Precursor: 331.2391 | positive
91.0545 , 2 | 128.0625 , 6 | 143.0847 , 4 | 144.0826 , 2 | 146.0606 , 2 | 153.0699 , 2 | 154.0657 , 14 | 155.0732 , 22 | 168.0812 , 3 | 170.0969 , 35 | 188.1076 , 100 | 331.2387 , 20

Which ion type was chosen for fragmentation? [M+H]+
Which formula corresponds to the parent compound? C20H30N2O2
Major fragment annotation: 188.1076 C12H14NO+; 170.0969 C12H12N+; 155.0732 C11H9N+; 154.0657 C11H8N+; 143.0847 C11H11+; 128.0625 C10H8+
Substructure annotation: amide; methoxy; aniline nitrogen; benzene ring; piperidine; pyrrolidine
Putative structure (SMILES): COC1CCN(C(=O)c2cc(C)ccc2N2CCCC2)CC1(C)C
Which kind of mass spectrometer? Bruker timsTOF Pro 2
CE: stepped 20/40/60 eV
CCS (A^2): 182.5
